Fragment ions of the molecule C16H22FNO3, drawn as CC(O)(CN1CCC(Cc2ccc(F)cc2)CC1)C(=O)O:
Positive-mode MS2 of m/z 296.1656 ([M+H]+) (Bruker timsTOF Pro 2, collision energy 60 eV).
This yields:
abundant | 109.0453
less abundant | 83.0299 96.0815 135.0611
low abundance | 70.0659 82.0659 115.0550 123.0609 133.0454 147.0607 148.0673 206.1345
